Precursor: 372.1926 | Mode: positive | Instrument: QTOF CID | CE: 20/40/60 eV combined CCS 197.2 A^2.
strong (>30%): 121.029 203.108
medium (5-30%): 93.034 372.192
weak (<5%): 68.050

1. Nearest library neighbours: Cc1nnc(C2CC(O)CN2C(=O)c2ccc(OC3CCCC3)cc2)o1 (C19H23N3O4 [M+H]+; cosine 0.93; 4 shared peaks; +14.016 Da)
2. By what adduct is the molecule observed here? [M+H]+
3. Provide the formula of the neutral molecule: C20H25N3O4
4. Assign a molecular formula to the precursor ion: C20H26N3O4+
5. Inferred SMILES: Cc1nnc(C2CC(O)CN2C(=O)c2ccc(OC3CCCCC3)cc2)o1
6. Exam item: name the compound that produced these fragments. (3R,5R)-1-[4-(cyclohexyloxy)benzoyl]-5-(5-methyl-1,3,4-oxadiazol-2-yl)pyrrolidin-3-ol
